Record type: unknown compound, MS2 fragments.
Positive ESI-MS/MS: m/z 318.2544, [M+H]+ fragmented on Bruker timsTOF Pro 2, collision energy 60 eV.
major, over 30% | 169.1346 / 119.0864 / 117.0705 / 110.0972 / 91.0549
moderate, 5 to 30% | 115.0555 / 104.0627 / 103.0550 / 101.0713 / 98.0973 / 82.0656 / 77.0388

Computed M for [M+H]+: 318.2544 - 1.0073 = 317.2471
Formula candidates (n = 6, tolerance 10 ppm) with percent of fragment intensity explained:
C19H31N3O +1.3 ppm, 100%
C16H32FN3O2 -2.3 ppm, 43%
C17H36NO2P -3.9 ppm, 27%
C12H28FN9 +6.2 ppm, 27%
C16H35N3OS -9.3 ppm, 39%
Given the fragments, C19H31N3O is the most plausible formula (+1.3 ppm; RDBE 6).
Interpretation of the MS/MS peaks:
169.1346 C9H17N2O+, loss of C10H15N
119.0864 C9H11+, loss of C10H21N3O
117.0705 C9H9+, loss of C10H23N3O
110.0972 C7H12N+, loss of C12H20N2O
104.0627 C8H8+, loss of C11H24N3O
103.0550 C8H7+, loss of C11H25N3O
91.0549 C7H7+, loss of C12H25N3O; benzyl/tropylium
With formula C19H31N3O, the structure that explains the spectrum is CNC(=O)CN1CCC(CN(C)C(C)c2cccc(C)c2)CC1.
